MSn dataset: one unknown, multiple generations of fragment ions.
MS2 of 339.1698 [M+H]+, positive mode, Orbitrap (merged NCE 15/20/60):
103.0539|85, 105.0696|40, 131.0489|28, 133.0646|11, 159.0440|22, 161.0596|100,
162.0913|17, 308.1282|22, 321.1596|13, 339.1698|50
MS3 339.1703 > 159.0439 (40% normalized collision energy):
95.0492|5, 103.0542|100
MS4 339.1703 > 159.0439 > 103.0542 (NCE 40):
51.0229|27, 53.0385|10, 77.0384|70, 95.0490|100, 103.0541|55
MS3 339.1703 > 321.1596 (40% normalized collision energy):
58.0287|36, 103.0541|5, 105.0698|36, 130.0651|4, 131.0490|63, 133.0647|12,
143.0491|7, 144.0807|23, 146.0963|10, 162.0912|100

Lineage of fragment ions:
C20H23N2O3+ -(C10H16N2O)-> C10H7O2+ -(C2O2)-> C8H7+
C20H23N2O3+ -(H2O)-> C20H21N2O2+
{"formula": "C20H22N2O3", "name": "N-{2-[3-(methylcarbamoyl)phenyl]ethyl}-3,4-dihydro-1H-2-benzopyran-5-carboxamide", "smiles": "CNC(=O)c1cccc(CCNC(=O)c2cccc3c2CCOC3)c1"}
